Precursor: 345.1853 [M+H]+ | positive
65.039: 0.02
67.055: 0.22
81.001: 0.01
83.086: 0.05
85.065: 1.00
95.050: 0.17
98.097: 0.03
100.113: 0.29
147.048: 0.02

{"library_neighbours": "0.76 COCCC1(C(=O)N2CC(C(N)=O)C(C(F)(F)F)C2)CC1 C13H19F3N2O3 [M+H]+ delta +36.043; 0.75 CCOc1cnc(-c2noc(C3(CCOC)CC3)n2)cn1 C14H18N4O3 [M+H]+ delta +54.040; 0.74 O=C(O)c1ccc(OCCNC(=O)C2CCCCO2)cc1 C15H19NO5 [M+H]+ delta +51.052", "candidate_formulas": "C16H28N2O4S (+3.0 ppm), C19H25ClN4 (+3.6 ppm), C21H28O2S (-8.7 ppm); 50 CHNOPSFCl formulas within 10 ppm", "formula": "C16H28N2O4S", "fragments": "100.113 C6H14N+; 98.097 C6H12N+; 95.050 C6H7O+; 83.086 C6H11+; 67.055 C5H7+", "groups": "amide; sulfone; piperidine", "smiles": "CC(NC(=O)C1(S(C)(=O)=O)CCCC1)C(=O)N1CCCCC1C", "name": "1-methanesulfonyl-N-[1-(2-methylpiperidin-1-yl)-1-oxopropan-2-yl]cyclopentane-1-carboxamide", "instrument": "Bruker timsTOF Pro 2", "collision_energy": "60 eV", "ccs": "178.0"}
